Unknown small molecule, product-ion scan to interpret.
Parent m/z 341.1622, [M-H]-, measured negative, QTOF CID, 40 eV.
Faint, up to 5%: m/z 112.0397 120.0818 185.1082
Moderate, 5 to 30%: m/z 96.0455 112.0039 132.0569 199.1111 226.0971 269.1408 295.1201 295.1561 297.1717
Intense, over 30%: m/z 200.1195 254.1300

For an [M-H]- ion, the uncharged species has mass 341.1622 + 1.0073 = 342.1695 Da.
49 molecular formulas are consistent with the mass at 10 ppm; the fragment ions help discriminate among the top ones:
C18H22N4O3 +0.8 ppm, 100%
C12H23N8O2P +3.9 ppm, 100%
C16H27N2O4P -4.0 ppm, 100%
Tied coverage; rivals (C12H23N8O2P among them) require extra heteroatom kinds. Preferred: C18H22N4O3, +0.8 ppm, RDBE 10.
How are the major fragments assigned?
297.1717 C17H21N4O-, loss of carbon dioxide (CO2)
295.1201 C16H15N4O2-, loss of C2H6O
269.1408 C15H17N4O-, loss of C3H4O2
254.1300 C15H16N3O-, loss of C3H5NO2
200.1195 C12H14N3-, loss of C6H7NO3
112.0039 C4H2NO3-, loss of C14H19N3
96.0455 C5H6NO-, loss of C13H15N3O2
Assign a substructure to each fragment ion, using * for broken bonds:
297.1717 *C1CCC(C(=O)Nc2cc(C)n(-c3cc(C)cc(C)c3)n2)N1
269.1408 *CC(N*)C(=O)Nc1cc(C)n(-c2cc(C)cc(C)c2)n1
254.1300 *CC(*)C(=O)Nc1cc(C)n(-c2cc(C)cc(C)c2)n1
200.1195 *Nc1cc(C)n(-c2cc(C)cc(C)c2)n1
Taken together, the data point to Cc1cc(C)cc(-n2nc(NC(=O)C3CCC(C(=O)O)N3)cc2C)c1 (C18H22N4O3).
